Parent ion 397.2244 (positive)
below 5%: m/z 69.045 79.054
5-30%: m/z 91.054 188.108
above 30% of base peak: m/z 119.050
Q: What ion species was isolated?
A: [M+H]+
Q: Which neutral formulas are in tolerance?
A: C22H28N4O3 (+2.5 ppm), C18H34ClFN2O4 (-5.0 ppm), C19H32N4O3S (-6.0 ppm); 63 CHNOPSFCl formulas within 10 ppm
Q: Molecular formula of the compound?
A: C22H28N4O3
Q: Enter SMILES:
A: Cc1cccc(C(=O)N2CCCC2C(=O)NC2CC(Cn3cccn3)CC2O)c1
Q: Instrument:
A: Bruker timsTOF Pro 2
Q: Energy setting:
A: 40 eV
Q: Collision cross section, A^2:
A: 193.1
